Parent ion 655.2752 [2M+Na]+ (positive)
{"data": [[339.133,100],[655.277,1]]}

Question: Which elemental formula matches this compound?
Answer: C17H20N2O4
Question: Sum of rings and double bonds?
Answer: 9
Question: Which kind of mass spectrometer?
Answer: Bruker timsTOF Pro 2
Question: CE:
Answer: 20 eV
Question: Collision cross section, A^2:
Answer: 246.6
